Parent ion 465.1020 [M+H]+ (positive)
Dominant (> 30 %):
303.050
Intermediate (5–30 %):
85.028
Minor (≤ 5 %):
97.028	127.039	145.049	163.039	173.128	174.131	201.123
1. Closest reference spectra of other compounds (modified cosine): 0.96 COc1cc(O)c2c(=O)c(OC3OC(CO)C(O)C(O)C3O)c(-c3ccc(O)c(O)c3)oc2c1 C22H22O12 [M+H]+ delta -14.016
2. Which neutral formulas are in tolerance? C13H15F3N10O4S (-0.7 ppm), C21H20O12 (-1.6 ppm), C14H19F2N8O4PS (-1.8 ppm), C17H21N8O2PS2 (-4.2 ppm), C19H13FN10O2S (+4.2 ppm); 209 CHNOPSFCl formulas within 5 ppm
3. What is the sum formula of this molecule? C21H20O12
4. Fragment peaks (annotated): 303.050 C15H11O7+; 145.049 C6H9O4+; 85.028 C4H5O2+
5. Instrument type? Orbitrap ID-X
6. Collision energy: NCE 15
